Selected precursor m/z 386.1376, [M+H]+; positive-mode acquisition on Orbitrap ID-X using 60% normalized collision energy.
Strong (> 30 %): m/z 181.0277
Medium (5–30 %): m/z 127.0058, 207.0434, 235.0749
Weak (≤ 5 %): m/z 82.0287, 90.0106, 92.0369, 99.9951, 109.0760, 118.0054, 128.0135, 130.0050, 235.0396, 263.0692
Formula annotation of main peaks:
263.0692 C12H12ClN4O+; 235.0749 C11H12ClN4+; 207.0434 C9H8ClN4+; 181.0277 C7H6ClN4+
Formula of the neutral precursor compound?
C19H20ClN5O2
Calculate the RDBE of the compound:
12
Any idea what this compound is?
1-{8-CHLORO-[1,2,4]TRIAZOLO[4,3-A]PYRIDIN-3-YL}-N-(3-METHOXYPHENYL)PIPERIDINE-4-CARBOXAMIDE
Structure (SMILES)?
COc1cccc(NC(=O)C2CCN(c3nnc4c(Cl)cccn34)CC2)c1
